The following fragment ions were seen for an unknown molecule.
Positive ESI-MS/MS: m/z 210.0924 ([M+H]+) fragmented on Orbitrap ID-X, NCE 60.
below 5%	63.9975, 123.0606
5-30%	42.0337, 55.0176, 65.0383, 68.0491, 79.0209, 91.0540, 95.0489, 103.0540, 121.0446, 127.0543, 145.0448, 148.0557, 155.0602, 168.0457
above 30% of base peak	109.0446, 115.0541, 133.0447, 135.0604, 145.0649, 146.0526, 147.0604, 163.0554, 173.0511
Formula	C11H12FNO2
Smiles	O=C(O)C1CNCC1c1cccc(F)c1
